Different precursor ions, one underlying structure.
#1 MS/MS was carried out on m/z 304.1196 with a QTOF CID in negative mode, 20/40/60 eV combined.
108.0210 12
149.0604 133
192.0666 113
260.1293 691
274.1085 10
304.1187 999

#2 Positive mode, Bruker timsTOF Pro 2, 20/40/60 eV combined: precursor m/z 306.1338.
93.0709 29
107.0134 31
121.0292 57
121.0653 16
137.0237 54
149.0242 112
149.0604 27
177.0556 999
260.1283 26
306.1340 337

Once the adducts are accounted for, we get 305.1269 from 304.1196 as [M-H]-; 305.1265 from 306.1338 as [M+H]+.
Q: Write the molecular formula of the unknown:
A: C16H19NO5
Q: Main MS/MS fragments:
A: from the [M+H]+ precursor, 177.0556 C10H9O3+; 149.0242 C8H5O3+; 137.0237 C7H5O3+; 121.0292 C7H5O2+; 107.0134 C6H3O2+
Q: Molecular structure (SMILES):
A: C(=O)(O)C1(C)CCN(C(=O)c2ccc3c(c2)OCCCO3)C1
Q: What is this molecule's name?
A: 1-(3,4-dihydro-2H-1,5-benzodioxepine-7-carbonyl)-3-methylpyrrolidine-3-carboxylic acid
